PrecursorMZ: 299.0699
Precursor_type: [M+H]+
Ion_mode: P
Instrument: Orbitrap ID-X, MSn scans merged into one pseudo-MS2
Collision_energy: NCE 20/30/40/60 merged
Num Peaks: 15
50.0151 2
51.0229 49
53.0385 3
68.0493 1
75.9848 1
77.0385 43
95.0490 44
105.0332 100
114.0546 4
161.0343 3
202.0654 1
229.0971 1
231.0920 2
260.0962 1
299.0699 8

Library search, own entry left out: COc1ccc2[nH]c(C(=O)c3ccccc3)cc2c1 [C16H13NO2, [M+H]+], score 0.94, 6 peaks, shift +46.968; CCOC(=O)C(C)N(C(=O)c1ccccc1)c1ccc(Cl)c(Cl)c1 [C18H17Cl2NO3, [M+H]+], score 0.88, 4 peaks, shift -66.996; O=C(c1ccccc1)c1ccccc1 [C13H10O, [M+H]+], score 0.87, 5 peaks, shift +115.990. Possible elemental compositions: C12H14N2O5S (+0.9 ppm), C10H16F2N2O2S2 (+1.7 ppm), C14H11N4O2P (+2.2 ppm), C7H9F3N6O4 (-3.7 ppm), C9H12F6O4 (-4.5 ppm); 30 CHNOPSFCl formulas within 5 ppm. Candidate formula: C12H14N2O5S. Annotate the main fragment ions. 105.0332 C7H5O+, 77.0385 C6H5+. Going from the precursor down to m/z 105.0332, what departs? C5H10N2O4S. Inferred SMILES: O=C(O)CNS(=O)(=O)C1CN(C(=O)c2ccccc2)C1.
